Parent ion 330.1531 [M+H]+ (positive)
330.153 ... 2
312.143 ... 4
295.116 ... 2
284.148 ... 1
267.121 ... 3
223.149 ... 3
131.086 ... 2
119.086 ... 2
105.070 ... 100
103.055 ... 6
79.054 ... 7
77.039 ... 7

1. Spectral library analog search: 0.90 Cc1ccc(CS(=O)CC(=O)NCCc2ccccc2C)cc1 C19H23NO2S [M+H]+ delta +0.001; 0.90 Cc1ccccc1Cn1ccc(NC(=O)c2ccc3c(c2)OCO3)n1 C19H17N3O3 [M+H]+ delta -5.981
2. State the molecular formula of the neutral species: C19H23NO2S
3. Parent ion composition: C19H24NO2S+
4. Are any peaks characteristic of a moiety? 77.039 = phenyl
5. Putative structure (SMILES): C(CNC(=O)CS(=O)Cc1cccc(C)c1)c1ccccc1C
6. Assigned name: N-[2-(2-methylphenyl)ethyl]-2-[(3-methylphenyl)methanesulfinyl]acetamide
7. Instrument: Bruker timsTOF Pro 2
8. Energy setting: 20/40/60 eV combined
9. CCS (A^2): 175.3
